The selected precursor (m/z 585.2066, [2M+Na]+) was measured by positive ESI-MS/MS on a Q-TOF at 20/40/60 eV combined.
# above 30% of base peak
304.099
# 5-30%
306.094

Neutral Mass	281.1086
Formula	C14H19NO3S
